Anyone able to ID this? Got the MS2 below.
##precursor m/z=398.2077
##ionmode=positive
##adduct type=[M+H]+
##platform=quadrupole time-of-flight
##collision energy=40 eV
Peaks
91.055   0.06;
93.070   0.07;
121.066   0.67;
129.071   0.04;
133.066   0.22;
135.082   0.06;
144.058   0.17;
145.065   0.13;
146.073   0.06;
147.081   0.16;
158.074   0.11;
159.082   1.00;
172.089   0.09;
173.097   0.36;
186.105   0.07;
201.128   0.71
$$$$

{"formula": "C22H27N3O4", "smiles": "COc1ccc(C2(C(=O)N3CCOC(c4nnc(C)o4)C3)CC3(CCC3)C2)cc1"}
